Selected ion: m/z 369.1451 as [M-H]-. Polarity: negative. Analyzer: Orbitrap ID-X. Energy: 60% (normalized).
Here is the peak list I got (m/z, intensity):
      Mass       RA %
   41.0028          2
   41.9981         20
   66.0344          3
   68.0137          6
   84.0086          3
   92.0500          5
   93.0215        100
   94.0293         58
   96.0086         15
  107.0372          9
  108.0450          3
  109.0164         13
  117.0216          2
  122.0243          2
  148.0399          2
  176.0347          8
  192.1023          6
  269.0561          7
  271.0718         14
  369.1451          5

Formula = C20H22N2O5
Smiles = COC(=O)c1ccc(NC(=O)c2ccnc(OCC3CCOCC3)c2)cc1
